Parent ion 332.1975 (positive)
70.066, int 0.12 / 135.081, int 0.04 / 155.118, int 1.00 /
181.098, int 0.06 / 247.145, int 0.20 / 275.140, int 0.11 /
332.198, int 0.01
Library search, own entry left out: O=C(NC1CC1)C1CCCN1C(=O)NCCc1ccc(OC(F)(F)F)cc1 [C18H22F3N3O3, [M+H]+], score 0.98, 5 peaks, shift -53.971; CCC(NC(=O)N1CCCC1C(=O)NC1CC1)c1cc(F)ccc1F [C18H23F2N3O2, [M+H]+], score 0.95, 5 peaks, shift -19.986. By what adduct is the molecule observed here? [M+H]+. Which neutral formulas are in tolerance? C18H25N3O3 (+1.9 ppm), C15H29ClF3NO (+3.8 ppm), C16H22FN7 (-5.6 ppm); 23 CHNOPSFCl formulas within 10 ppm. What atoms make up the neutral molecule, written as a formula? C18H25N3O3. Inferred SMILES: COc1cc(C)cc(CNC(=O)N2CCCC2C(=O)NC2CC2)c1. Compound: N2-cyclopropyl-N1-[(3-methoxy-5-methylphenyl)methyl]pyrrolidine-1,2-dicarboxamide. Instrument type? Bruker timsTOF Pro 2. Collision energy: 20 eV. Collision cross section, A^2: 190.5.
